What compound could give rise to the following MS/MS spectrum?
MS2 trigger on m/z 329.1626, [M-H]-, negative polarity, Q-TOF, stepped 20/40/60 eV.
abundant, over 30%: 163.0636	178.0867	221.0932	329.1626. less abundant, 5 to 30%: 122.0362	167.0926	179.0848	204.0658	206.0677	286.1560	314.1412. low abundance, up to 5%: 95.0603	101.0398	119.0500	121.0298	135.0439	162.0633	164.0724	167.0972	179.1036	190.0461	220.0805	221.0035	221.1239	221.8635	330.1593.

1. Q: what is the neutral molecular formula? C17H22N4O3
2. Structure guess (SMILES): COc1cccc2c1OCC(NC(=O)NCCc1ccnn1C)C2
3. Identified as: 1-(8-methoxy-3,4-dihydro-2H-1-benzopyran-3-yl)-3-[2-(1-methyl-1H-pyrazol-5-yl)ethyl]urea
